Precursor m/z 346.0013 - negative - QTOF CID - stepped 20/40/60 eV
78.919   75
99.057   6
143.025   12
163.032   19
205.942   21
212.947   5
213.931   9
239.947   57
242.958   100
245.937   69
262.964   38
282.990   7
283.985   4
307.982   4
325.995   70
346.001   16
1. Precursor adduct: [M-H]-
2. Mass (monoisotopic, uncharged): 347.0081
3. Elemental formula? C12H12BrF2N3O2
4. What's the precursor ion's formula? C12H11BrF2N3O2-
5. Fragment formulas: 325.995 C12H10BrFN3O2-; 242.958 C8H5BrFN2O-; 78.919 Br-
6. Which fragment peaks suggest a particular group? 78.919 = bromide
7. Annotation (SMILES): O=C1CN(C(=O)CNc2cc(Br)c(F)cc2F)CCN1
